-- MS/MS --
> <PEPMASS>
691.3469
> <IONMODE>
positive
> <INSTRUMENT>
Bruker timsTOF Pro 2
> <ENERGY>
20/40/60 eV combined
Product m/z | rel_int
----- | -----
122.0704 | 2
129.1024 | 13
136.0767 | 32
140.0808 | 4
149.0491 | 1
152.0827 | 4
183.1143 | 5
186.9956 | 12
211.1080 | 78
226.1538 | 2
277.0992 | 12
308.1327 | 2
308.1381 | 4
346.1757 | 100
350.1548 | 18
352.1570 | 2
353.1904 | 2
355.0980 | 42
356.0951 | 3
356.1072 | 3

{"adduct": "[2M+H]+", "formula": "C18H23N3O4", "name": "1-(4-methoxyphenyl)-N-methyl-N-(1-methyl-2-oxopyrrolidin-3-yl)-5-oxopyrrolidine-3-carboxamide", "smiles": "COc1ccc(N2CC(C(=O)N(C)C3CCN(C)C3=O)CC2=O)cc1"}
